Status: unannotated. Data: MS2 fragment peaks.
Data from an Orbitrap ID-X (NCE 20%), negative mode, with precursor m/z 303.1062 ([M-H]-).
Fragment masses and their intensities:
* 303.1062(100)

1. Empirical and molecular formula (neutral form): C15H14F2N4O
2. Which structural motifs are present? amide, benzene ring, pyrrolidine, pyrimidine, aryl fluoride
3. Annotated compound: 3,5-DIFLUORO-N-[2-(PYRROLIDIN-1-YL)PYRIMIDIN-5-YL]BENZAMIDE
4. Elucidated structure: O=C(Nc1cnc(N2CCCC2)nc1)c1cc(F)cc(F)c1
